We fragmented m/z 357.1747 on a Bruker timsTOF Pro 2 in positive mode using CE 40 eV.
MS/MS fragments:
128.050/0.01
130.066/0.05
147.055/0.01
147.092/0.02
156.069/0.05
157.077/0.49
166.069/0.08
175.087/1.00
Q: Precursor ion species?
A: [M+H]+
Q: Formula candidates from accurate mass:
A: C19H24N4OS (+1.0 ppm), C9H19F3N10O2 (+8.3 ppm), C16H25ClF4N2 (+8.9 ppm); 60 CHNOPSFCl formulas within 10 ppm
Q: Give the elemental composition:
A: C19H24N4OS
Q: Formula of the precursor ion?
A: C19H25N4OS+
Q: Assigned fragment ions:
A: 175.087 C10H11N2O+; 166.069 C9H12NS+; 157.077 C10H9N2+; 156.069 C10H8N2+; 130.066 C9H8N+
Q: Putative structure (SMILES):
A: O=C(NCCc1nc2c(s1)CCCC2)c1cccnc1N1CCCC1
Q: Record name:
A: 2-(pyrrolidin-1-yl)-N-[2-(4,5,6,7-tetrahydro-1,3-benzothiazol-2-yl)ethyl]pyridine-3-carboxamide
